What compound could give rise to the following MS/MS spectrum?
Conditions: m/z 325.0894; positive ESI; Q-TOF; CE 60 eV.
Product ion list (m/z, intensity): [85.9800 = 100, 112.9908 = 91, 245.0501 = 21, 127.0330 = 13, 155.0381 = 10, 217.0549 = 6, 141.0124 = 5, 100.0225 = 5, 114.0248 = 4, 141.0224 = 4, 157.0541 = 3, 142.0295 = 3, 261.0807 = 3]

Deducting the [M+H]+ adduct from the precursor gives 325.0894 - 1.0073 = 324.0821 Da.
Formula: C14H17ClN4OS, +3.0 ppm, RDBE 8 (one of 78 candidates at 10 ppm).
Sub-formulas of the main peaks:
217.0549 C10H9N4S+, loss of C4H9ClO
141.0124 C5H5N2OS+, loss of C9H13ClN2
127.0330 C5H7N2S+, loss of C9H11ClN2O
114.0248 C4H6N2S+, loss of C10H12ClN2O
112.9908 C4H2ClN2+, loss of C10H16N2OS
100.0225 C4H6NS+, loss of C10H12ClN3O
Bond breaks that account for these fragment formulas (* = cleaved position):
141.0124 *C(=O)N(*)c1nc(C)cs1
114.0248 *N(*)c1nc(C)cs1
112.9908 *c1ncc(Cl)c(*)n1
100.0225 *c1nc(C)cs1
Structure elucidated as CCN(C(=O)c1nc(C(C)C)ncc1Cl)c1nc(C)cs1; its formula is C14H17ClN4OS.
